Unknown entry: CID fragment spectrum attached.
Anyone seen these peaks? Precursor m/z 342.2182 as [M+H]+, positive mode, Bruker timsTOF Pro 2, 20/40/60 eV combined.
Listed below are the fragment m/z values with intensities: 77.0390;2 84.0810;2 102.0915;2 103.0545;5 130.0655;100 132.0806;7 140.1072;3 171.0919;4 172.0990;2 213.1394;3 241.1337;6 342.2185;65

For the [M+H]+ case the neutral comes to 342.2182 - 1.0073 = 341.2109 Da.
28 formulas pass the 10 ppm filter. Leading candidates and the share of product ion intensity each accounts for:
C13H27N9S -0.3 ppm, 87%
C20H27N3O2 +1.7 ppm, 100%
C13H24FN9O +6.3 ppm, 97%
C16H23N9 +9.6 ppm, 96%
Record: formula C20H27N3O2; mass accuracy +1.7 ppm; RDBE 9; chosen by fragment support.
Product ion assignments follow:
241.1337 C15H17N2O+, loss of C5H11NO
171.0919 C11H11N2+, loss of C9H17NO2
132.0806 C9H10N+, loss of C11H18N2O2
130.0655 C9H8N+, loss of C11H20N2O2
Likely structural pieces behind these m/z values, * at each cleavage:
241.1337 *C1CCN(C(=O)Cn2ccc3ccccc32)CC1
132.0806 *Cn1ccc2ccccc21
130.0655 *Cn1ccc2ccccc21
Final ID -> CC1CN(C2CCN(C(=O)Cn3ccc4ccccc43)CC2)CCO1 | C20H27N3O2
